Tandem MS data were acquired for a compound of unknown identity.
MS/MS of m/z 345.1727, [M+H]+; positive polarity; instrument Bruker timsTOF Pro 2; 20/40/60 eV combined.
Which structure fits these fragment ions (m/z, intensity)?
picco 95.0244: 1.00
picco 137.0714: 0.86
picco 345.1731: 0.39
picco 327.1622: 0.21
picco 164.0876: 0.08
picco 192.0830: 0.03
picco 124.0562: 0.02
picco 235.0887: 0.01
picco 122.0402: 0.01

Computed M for [M+H]+: 345.1727 - 1.0073 = 344.1654
formula_candidates=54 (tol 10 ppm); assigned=C18H21FN4O2; error=+1.7 ppm; rdbe=10
Key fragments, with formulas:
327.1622 C18H20FN4O+, loss of water (H2O)
164.0876 C10H11FN+, loss of C8H11N3O2
137.0714 C7H9N2O+, loss of C11H13FN2O
95.0244 C4H3N2O+, loss of C14H19FN2O
Parts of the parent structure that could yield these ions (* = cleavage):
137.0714 *C(=O)c1cnn(C(C)C)c1
95.0244 *C(=O)c1cnn(*)c1
Everything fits CC(C)n1cc(C(=O)NC2CCCN(c3ccccc3F)C2=O)cn1, a C18H21FN4O2 molecule.
